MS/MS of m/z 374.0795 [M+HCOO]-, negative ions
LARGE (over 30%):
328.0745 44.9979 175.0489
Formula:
C14H14F3N3OS
SMILES:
O=C(NCCn1nc(C(F)(F)F)cc1C1CC1)c1ccsc1
Instrument:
Orbitrap ID-X
Collision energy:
NCE 20
